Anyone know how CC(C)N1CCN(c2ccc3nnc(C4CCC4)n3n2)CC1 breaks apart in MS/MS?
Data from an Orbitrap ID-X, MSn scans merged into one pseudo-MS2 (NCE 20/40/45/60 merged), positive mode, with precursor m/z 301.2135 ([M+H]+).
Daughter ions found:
44.0495 [0.07] [C2H6N+],
86.0962 [0.07] [C5H12N+],
188.0930 [0.36] [C9H10N5+],
216.1244 [0.46] [C11H14N5+],
231.1353 [0.24] [C11H15N6+],
259.1665 [0.31] [C13H19N6+],
273.1823 [0.26] [C14H21N6+],
301.2133 [1.00] [C16H25N6+]
